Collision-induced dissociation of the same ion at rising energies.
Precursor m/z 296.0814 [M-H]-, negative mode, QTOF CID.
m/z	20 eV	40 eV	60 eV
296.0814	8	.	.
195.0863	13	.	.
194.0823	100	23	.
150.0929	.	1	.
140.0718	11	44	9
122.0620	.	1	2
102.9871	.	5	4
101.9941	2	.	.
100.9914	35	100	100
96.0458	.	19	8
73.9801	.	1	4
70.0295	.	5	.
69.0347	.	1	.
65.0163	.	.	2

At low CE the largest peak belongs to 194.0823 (C10H12NO3-); by high CE, 100.9914 (C3H2ClN2-) is largest.
fragments: 194.0823 C10H12NO3-; 140.0718 C7H10NO2-; 100.9914 C3H2ClN2-; 96.0458 C5H6NO-
formula: C13H16ClN3O3
smiles: O=C(O)C1CC2CCC1N2C(=O)CCn1cc(Cl)cn1
name: 7-[3-(4-chloro-1H-pyrazol-1-yl)propanoyl]-7-azabicyclo[2.2.1]heptane-2-carboxylic acid
